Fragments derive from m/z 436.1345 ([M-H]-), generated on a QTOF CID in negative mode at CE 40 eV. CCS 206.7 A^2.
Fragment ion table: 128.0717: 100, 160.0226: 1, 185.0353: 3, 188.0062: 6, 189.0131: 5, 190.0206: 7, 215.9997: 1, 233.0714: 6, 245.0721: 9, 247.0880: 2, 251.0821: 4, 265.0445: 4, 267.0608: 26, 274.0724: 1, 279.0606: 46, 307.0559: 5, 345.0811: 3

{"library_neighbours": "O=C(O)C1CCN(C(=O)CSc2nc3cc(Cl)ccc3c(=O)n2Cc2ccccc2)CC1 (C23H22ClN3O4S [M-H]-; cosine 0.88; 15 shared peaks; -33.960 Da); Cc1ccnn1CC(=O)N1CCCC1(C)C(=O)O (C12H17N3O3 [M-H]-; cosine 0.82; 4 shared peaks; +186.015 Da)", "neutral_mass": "437.1409", "candidate_formulas": "C23H23N3O4S (+1.9 ppm), C13H24FN9O3S2 (-2.2 ppm), C16H25F5NO5P (+6.2 ppm); 209 CHNOPSFCl formulas within 10 ppm", "formula": "C23H23N3O4S", "fragments": "279.0606 C16H11N2OS-; 267.0608 C15H11N2OS-; 190.0206 C9H6N2OS-; 188.0062 C9H4N2OS-; 128.0717 C6H10NO2-", "smiles": "O=C(O)C1CCN(C(=O)CSc2nc3ccccc3c(=O)n2Cc2ccccc2)CC1"}
